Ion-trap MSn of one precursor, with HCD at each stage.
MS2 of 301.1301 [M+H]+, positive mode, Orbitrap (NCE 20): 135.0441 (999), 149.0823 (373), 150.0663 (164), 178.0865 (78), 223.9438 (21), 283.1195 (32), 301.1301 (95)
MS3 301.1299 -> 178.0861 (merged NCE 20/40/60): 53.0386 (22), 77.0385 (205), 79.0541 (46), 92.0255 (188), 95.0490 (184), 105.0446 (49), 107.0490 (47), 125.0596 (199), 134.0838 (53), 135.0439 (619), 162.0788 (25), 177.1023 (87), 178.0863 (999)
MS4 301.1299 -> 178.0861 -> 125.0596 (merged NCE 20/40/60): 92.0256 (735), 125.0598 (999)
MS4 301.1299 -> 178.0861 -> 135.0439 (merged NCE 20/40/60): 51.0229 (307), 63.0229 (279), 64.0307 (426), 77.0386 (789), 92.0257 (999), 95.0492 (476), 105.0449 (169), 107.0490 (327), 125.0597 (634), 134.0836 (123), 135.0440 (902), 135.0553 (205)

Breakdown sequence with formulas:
C15H17N4O3+ -(C5H5N3O)-> C10H12NO2+ -(C3H3N)-> C7H9O2+
C15H17N4O3+ -(C5H5N3O)-> C10H12NO2+ -(C2H5N)-> C8H7O2+
1. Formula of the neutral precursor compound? C15H16N4O3
2. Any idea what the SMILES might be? COc1cccc(C(=O)NCCNC(=O)c2cnccn2)c1
3. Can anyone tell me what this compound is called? N-(2-{[(3-methoxyphenyl)carbonyl]amino}ethyl)pyrazine-2-carboxamide
